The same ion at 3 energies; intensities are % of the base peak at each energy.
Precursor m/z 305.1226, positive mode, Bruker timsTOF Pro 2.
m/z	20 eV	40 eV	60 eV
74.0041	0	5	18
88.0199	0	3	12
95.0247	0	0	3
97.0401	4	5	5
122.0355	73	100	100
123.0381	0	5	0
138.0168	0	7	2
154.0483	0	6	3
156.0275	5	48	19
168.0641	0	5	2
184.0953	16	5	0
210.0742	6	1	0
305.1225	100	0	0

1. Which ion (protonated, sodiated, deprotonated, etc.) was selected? [M+H]+
2. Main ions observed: 184.0953 C7H13F3NO+, 156.0275 C4H5F3NO2+
3. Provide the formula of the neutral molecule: C12H15F3N4O2
4. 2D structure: CC1(C)CN(C(=O)Nc2ccnnc2)CC(C(F)(F)F)O1
5. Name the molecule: 2,2-dimethyl-N-(pyridazin-4-yl)-6-(trifluoromethyl)morpholine-4-carboxamide
